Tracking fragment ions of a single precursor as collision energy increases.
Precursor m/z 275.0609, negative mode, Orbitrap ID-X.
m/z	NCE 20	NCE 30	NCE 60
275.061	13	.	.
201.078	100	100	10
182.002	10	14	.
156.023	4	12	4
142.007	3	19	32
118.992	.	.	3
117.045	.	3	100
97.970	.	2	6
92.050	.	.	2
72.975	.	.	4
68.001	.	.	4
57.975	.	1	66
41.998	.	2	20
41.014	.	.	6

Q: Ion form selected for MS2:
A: [M-H]-
Q: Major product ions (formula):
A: 182.002 C6H4N3O2S-; 156.023 C5H6N3OS-; 142.007 C4H4N3OS-; 57.975 CNS-; 41.998 CNO-
Q: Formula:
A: C12H12N4O2S
Q: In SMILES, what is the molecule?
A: Cc1n[nH]c(SCC(=O)Nc2ccccc2)nc1=O
